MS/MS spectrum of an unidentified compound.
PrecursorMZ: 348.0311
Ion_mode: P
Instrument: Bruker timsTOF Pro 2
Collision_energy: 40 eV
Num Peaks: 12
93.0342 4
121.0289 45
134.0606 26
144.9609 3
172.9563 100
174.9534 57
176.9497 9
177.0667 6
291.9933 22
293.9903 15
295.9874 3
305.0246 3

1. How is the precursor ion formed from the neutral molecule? [M+H]+
2. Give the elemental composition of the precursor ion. C16H12Cl2N3O2+
3. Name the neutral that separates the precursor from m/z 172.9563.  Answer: C9H9N3O
4. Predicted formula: C16H11Cl2N3O2
5. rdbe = 12
6. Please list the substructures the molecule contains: amide; benzene ring; aryl chloride
7. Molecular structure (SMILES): Cc1nnc(-c2ccc(NC(=O)c3ccc(Cl)cc3Cl)cc2)o1
8. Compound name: 2,4-dichloro-N-[4-(5-methyl-1,3,4-oxadiazol-2-yl)phenyl]benzamide
